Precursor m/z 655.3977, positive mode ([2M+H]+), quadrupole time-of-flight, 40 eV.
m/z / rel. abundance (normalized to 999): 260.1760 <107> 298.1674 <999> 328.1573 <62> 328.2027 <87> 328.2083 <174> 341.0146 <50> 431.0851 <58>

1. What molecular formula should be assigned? C19H25N3O2
2. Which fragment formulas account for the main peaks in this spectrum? 328.2027 C19H26N3O2+; 260.1760 C15H22N3O+
3. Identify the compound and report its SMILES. Cc1ncccc1C(=O)N1CCC2CN(C(=O)C3CC3)CC2CC1
